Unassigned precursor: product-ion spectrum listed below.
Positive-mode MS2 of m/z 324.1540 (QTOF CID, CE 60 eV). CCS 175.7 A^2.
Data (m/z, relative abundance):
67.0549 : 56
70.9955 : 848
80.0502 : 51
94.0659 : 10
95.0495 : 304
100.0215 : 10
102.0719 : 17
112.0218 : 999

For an [M+H]+ ion, the uncharged species has mass 324.1540 - 1.0073 = 323.1467 Da.
10 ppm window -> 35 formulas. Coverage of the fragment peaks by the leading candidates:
C16H22FN3OS -0.1 ppm, 100%
C13H20F3N3O3 +3.2 ppm, 100%
C9H19F2N9S +4.7 ppm, 100%
C16H22FN3OS and C13H20F3N3O3 tie on the fragments. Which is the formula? C16H22FN3OS (-0.1 ppm, RDBE 7).
Main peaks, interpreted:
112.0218 C5H6NS+, loss of C11H17FN2O
95.0495 C6H7O+, loss of C10H16FN3S
67.0549 C5H7+, loss of C11H16FN3OS
Taken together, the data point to C(=O)(NCC1CC(F)CN1Cc1csc(C)n1)C1=CCCC1 (C16H22FN3OS).
